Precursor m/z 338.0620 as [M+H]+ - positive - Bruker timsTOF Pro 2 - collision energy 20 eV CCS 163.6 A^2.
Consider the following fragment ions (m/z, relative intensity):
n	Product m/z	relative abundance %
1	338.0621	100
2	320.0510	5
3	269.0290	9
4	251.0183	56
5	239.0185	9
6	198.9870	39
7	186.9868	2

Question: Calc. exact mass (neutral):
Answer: 337.0538
Question: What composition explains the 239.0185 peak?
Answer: C10H12BrN2+
Question: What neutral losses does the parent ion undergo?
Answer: H2O (water) to 320.0510
Question: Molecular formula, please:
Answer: C13H16BrN5O
Question: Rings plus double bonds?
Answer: 8
Question: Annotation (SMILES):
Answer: Cc1cc(Br)cnc1N1CCC(O)(Cn2ccnn2)C1
